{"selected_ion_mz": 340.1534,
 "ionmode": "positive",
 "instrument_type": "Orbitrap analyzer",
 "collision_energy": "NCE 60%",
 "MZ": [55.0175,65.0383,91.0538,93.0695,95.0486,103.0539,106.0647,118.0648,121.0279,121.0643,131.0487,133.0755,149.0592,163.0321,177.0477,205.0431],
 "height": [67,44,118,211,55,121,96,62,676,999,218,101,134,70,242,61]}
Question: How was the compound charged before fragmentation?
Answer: [M+H]+
Question: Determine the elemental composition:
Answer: C20H21NO4
Question: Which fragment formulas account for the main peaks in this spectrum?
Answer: 131.0487 C9H7O+, 121.0643 C8H9O+, 121.0279 C7H5O2+
Question: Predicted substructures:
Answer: amide; alcohol; benzene ring; furan
Question: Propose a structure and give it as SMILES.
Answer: C(C)(O)(CNC(=O)c1ccccc1OCC)c1cc2ccccc2o1
